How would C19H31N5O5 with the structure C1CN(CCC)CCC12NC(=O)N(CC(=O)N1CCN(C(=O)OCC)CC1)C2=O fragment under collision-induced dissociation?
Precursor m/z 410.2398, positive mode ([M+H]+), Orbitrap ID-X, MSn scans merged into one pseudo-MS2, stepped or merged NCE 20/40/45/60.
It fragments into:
pico 41.039 intens. 48
pico 42.034 intens. 120
pico 53.039 intens. 69
pico 55.054 intens. 53
pico 56.013 intens. 80
pico 70.065 intens. 97
pico 72.081 intens. 90
pico 82.065 intens. 58
pico 124.112 intens. 101
pico 125.071 intens. 120
pico 167.118 intens. 999
pico 169.005 intens. 54
pico 196.144 intens. 219
pico 224.139 intens. 140
pico 283.051 intens. 96
pico 410.240 intens. 292
